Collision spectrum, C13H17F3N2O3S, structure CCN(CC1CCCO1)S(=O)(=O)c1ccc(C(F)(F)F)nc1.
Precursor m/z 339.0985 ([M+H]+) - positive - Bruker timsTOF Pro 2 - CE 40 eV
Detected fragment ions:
**30-100%** 146.0219
**5-30%** 84.0812	85.0650	128.0309	128.1078	136.0372	148.0380	164.0324	209.9836	211.9994	227.0105	267.0418
**0-5%** 82.0652	96.0809	239.0107	255.0414
Collision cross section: 168.5
